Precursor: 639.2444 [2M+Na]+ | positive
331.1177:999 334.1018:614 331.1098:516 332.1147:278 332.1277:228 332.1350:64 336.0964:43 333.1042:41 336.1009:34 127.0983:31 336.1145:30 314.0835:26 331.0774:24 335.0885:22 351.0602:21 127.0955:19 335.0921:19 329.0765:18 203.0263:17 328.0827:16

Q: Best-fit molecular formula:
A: C17H16N4O2
Q: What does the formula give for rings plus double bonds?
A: 12
Q: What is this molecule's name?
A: 1,3-dimethyl-N-[3-(pyridin-2-yloxy)phenyl]-1H-pyrazole-4-carboxamide
Q: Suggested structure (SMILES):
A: Cc1nn(C)cc1C(=O)Nc1cccc(Oc2ccccn2)c1
Q: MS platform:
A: Bruker timsTOF Pro 2
Q: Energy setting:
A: stepped 20/40/60 eV
Q: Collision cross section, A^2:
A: 242.9
